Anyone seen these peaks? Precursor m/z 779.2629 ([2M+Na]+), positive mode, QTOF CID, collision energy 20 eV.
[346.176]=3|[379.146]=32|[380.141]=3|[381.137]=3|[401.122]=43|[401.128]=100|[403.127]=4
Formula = C17H22N4O4S
